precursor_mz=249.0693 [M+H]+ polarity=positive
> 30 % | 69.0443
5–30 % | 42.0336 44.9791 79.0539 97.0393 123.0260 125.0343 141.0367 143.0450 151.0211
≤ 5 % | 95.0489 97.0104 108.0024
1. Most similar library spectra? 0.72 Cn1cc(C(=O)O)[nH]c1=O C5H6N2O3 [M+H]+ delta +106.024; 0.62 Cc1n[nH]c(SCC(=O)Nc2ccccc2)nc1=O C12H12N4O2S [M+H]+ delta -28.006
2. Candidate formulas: C12H12N2O2S (+0.3 ppm), C20H8 (-2.3 ppm), C7H13ClN6S (+3.8 ppm), C9H13FN2O3S (-4.3 ppm); 14 CHNOPSFCl formulas within 5 ppm
3. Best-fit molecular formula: C12H12N2O2S
4. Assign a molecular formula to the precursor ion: C12H13N2O2S+
5. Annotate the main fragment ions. 151.0211 C8H7OS+; 125.0343 C5H5N2O2+; 123.0260 C7H7S+; 97.0393 C4H5N2O+; 79.0539 C6H7+; 69.0443 C3H5N2+; 44.9791 CHS+
6. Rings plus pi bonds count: 8
7. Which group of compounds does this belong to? Carbonyl compounds
8. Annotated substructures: ketone, thioether, benzene ring, imidazole
9. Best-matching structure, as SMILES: CSc1ccc(C(=O)c2[nH]c(=O)[nH]c2C)cc1
10. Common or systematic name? Enoximone
11. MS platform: Orbitrap ID-X
12. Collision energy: NCE 60%
